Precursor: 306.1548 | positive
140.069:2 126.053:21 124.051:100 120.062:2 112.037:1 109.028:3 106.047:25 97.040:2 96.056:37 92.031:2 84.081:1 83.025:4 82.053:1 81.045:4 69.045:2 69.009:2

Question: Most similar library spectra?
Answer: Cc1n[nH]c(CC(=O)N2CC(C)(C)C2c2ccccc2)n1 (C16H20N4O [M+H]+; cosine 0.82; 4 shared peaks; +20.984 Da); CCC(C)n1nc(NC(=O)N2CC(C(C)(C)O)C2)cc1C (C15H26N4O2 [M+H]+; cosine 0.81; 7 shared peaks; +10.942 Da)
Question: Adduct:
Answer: [M+H]+
Question: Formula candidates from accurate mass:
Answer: C14H22ClF2N3 (+1.6 ppm), C12H21F2N5S (-3.4 ppm), C12H18F3N5O (+3.9 ppm), C15H17F2N5 (+7.6 ppm); 20 CHNOPSFCl formulas within 10 ppm
Question: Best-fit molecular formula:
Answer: C12H18F3N5O
Question: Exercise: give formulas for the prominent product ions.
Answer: 124.051 C5H6N3O+, 106.047 C4H6F2N+, 96.056 C4H6N3+
Question: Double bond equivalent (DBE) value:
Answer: 5
Question: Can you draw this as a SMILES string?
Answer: CC1CN(C(=O)Nc2ccn(C)n2)CCN1CC(F)(F)F
Question: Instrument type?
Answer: Bruker timsTOF Pro 2
Question: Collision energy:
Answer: 60 eV
